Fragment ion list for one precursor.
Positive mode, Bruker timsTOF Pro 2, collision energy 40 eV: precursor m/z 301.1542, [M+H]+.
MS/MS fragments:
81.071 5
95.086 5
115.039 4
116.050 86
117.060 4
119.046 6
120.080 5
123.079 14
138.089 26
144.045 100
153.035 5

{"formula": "C17H20N2O3", "smiles": "O=C(O)CCC1CCCN(C(=O)c2cccc3[nH]ccc23)C1", "name": "3-[1-(1H-indole-4-carbonyl)piperidin-3-yl]propanoic acid"}
